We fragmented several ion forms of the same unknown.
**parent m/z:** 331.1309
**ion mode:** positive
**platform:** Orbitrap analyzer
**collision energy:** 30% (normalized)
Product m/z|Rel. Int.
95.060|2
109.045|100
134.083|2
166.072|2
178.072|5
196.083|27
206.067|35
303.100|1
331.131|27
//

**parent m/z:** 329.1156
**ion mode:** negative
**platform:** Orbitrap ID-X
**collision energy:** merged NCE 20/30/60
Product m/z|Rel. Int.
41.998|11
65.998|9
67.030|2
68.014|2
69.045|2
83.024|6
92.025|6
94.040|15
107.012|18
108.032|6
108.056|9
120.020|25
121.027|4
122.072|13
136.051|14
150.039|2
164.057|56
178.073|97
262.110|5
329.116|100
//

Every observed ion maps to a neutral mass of 330.1236 from 331.1309 as [M+H]+, 330.1229 from 329.1156 as [M-H]-.
formula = C15H15FN6O2
fragments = from the [M-H]- precursor, 178.073 C7H8N5O-; 164.057 C6H6N5O-; 41.998 CNO-
smiles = CCn1nnc2c(=O)n(CC(=O)NCc3ccc(F)cc3)cnc21
